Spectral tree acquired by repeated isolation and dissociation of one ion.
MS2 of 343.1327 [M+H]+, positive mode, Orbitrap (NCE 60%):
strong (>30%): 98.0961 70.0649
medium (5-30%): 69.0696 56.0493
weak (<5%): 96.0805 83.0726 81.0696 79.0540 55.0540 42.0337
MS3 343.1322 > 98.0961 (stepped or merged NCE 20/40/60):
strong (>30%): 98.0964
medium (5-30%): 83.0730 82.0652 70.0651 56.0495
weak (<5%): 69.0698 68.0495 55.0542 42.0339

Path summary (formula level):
C15H23N2O5S+ -(C9H11NO5S)-> C6H12N+
1. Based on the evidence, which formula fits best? C15H22N2O5S
2. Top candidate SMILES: COC(=O)c1ccc(S(=O)(=O)NC2CCCNC2C)cc1OC
3. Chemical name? methyl 2-methoxy-4-[(2-methylpiperidin-3-yl)sulfamoyl]benzoate
